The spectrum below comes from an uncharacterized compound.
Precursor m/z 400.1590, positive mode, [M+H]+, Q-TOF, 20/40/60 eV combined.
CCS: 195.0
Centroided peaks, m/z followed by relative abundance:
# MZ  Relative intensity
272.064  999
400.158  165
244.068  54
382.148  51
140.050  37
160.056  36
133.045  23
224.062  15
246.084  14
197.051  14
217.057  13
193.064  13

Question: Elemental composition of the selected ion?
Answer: C20H20F2N5O2+
Question: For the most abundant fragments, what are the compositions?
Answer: 382.148 C20H18F2N5O+, 272.064 C14H8F2N3O+, 244.068 C13H8F2N3+
Question: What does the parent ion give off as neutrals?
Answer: H2O (water) to 382.148
Question: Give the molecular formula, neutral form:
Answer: C20H19F2N5O2
Question: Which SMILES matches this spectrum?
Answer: O=C1CC(CNC(=O)c2cnn3c(C(F)F)cc(-c4ccccc4)nc23)CCN1
